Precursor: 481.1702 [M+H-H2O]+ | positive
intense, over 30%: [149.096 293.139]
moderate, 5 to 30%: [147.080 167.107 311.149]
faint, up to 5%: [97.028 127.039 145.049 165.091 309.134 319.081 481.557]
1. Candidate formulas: C23H30O12 (-0.5 ppm), C27H31ClN2O3S (-1.8 ppm), C20H31FO13 (-2.8 ppm), C24H26N4O8 (-3.2 ppm); 196 CHNOPSFCl formulas within 5 ppm
2. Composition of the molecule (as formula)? C23H30O12
3. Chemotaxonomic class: Phenylpropanoids and polyketides > Tannins > Hydrolyzable tannins
4. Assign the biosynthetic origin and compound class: Shikimates and Phenylpropanoids; Phenolic acids (C6-C1); Gallotannins
5. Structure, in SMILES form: CC(C)(O)C1CC=C(C(=O)OCC2OC(Oc3cc(C(=O)O)cc(O)c3O)C(O)C(O)C2O)CC1
6. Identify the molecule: cypellocarpin A
7. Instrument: Orbitrap ID-X
8. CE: 20% (normalized)
